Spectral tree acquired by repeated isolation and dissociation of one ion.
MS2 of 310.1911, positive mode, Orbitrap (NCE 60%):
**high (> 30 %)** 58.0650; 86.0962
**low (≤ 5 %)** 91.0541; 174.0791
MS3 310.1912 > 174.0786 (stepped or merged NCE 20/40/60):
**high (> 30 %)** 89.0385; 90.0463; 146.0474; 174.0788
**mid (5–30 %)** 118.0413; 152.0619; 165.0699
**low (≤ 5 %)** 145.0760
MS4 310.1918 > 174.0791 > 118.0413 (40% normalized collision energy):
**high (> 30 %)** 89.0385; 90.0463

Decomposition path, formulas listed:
C19H24N3O+ -(C9H14N)-> C10H10N2O+ -(C2H4N2)-> C8H6O+
adduct: [M+H]+
formula: C19H23N3O
class: Indazoles
smiles: CN(C)CCCOc1nn(Cc2ccccc2)c2ccccc12
name: Benzydamine
